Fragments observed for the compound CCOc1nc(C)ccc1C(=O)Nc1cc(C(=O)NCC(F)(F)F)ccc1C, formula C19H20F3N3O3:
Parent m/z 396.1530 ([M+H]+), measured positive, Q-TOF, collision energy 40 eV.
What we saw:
+++ over 30%: 136.0401
++ 5 to 30%: 164.0715 / 251.0820 [C15H11N2O2+] / 350.1116 [C17H15F3N3O2+] / 108.0453 / 225.1031
